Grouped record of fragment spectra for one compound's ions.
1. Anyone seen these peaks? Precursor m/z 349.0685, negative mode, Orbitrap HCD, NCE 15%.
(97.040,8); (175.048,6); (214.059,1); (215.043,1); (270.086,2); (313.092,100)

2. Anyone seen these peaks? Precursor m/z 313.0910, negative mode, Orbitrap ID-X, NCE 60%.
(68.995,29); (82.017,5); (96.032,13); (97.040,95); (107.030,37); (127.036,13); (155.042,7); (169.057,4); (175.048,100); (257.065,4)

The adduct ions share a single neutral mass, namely 314.0991 from 349.0685 as [M+Cl]-; 314.0983 from 313.0910 as [M-H]-.
Formula: C13H13F3N4O2
Fragments: from the [M-H]- precursor, 175.048 C7H6F3N2-; 155.042 C7H5F2N2-; 97.040 C4H5N2O-; 96.032 C4H4N2O-; 68.995 CF3-
Smiles: Cc1cc(NC(=O)Cn2nc(C(F)(F)F)cc2C2CC2)no1
